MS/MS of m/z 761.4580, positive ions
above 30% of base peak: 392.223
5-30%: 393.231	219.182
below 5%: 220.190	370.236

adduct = [2M+Na]+
neutral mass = 369.2340
formula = C18H29F2N5O
precursor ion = C36H58F4N10NaO2+
instrument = Bruker timsTOF Pro 2
collision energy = 20/40/60 eV combined
ccs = 271.0
